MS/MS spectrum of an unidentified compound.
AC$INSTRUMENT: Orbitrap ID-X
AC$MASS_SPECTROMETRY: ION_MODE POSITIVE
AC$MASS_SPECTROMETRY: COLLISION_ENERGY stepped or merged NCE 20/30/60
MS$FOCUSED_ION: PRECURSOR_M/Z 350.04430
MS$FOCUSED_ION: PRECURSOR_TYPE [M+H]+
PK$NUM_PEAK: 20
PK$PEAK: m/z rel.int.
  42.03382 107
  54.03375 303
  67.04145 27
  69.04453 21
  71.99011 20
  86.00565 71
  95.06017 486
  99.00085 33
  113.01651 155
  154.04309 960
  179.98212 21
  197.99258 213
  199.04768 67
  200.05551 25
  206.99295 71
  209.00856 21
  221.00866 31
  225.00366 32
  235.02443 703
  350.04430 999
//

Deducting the [M+H]+ adduct from the precursor gives 350.04430 - 1.0073 = 349.0370 Da.
Formula: C12H11ClF3N5S, -1.6 ppm, RDBE 8 (one of 64 candidates at 5 ppm).
Taking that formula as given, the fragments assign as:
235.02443 C9H7ClF3N2+, loss of C3H5N3S
221.00866 C8H5ClF3N2+, loss of C4H7N3S
206.99295 C7H3ClF3N2+, loss of C5H9N3S
199.04768 C9H6F3N2+, loss of C3H6ClN3S
154.04309 C6H8N3S+, loss of C6H4ClF3N2
113.01651 C4H5N2S+, loss of C8H7ClF3N3
99.00085 C3H3N2S+, loss of C9H9ClF3N3
54.03375 C3H4N+, loss of C9H8ClF3N4S
42.03382 C2H4N+, loss of C10H8ClF3N4S
We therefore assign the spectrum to Cc1nnc(N2CC(Nc3ncc(C(F)(F)F)cc3Cl)C2)s1, a compound of formula C12H11ClF3N5S.
